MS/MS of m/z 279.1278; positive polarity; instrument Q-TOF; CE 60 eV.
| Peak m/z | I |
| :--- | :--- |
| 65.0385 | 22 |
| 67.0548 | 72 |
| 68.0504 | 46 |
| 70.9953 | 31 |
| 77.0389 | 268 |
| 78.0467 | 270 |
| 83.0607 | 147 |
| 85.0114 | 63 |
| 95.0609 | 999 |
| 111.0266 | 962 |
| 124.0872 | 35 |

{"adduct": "[M+H]+", "formula": "C13H18N4OS", "smiles": "c1(CN(C)C(=O)NCc2ccc(C)s2)cnn(C)c1"}
